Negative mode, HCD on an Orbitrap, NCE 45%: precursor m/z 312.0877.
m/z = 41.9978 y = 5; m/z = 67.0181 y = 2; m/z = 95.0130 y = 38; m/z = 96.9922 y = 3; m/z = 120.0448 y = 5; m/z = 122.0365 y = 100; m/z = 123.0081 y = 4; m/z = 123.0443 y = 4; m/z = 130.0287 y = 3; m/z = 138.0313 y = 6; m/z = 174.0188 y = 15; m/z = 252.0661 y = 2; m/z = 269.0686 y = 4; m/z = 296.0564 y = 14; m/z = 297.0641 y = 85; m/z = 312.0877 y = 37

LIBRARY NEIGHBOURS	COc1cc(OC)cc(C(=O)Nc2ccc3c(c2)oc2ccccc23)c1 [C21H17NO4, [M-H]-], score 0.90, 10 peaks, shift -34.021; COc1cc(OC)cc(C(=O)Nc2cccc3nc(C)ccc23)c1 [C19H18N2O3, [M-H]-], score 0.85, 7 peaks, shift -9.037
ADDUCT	[M-H]-
NEUTRAL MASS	313.0950
CANDIDATE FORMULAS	C17H15NO5 (-0.1 ppm), C12H16ClN5O3 (+2.6 ppm), C18H19NS2 (-2.9 ppm), C12H15F4NO4 (+4.0 ppm), C12H24ClNO2S2 (+4.1 ppm); 25 CHNOPSFCl formulas within 5 ppm
FORMULA	C17H15NO5
PRECURSOR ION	C17H14NO5-
FRAGMENTS	297.0641 C16H11NO5-, 269.0686 C15H11NO4-, 174.0188 C9H4NO3-, 123.0443 C7H7O2-, 122.0365 C7H6O2-, 120.0448 C7H6NO-, 41.9978 CNO-
NEUTRAL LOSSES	CH3 (a methyl radical) to 297.0641
DIAGNOSTIC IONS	41.9978 = cyanate
CLASS	Organoheterocyclic compounds / Isocoumarans
SMILES	c1c(OC)cc(OC)cc1C(=O)Nc1ccc2c(c1)COC2=O
